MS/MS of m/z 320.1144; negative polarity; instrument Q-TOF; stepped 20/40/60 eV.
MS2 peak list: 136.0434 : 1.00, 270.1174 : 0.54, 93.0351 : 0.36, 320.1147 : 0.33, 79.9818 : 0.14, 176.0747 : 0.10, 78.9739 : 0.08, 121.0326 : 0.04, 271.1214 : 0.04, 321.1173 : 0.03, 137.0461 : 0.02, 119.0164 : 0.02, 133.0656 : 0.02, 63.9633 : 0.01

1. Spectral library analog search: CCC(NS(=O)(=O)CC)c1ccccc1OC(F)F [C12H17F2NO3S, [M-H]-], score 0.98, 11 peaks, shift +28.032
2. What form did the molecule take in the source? [M-H]-
3. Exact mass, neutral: 321.1210
4. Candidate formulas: C16H19NO6 (+1.4 ppm), C14H21F2NO3S (+2.0 ppm), C12H23F4NS2 (+2.7 ppm), C11H20ClF4N3O (-4.4 ppm), C13H23NO6S (-9.1 ppm); 46 CHNOPSFCl formulas within 10 ppm
5. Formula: C14H21F2NO3S
6. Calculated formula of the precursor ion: C14H20F2NO3S-
7. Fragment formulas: 270.1174 C13H20NO3S-; 176.0747 C7H14NO2S-; 136.0434 C4H10NO2S-; 93.0351 C6H5O-; 79.9818 H2NO2S-
8. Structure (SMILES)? CCCCS(=O)(=O)NC(CC)c1ccccc1OC(F)F
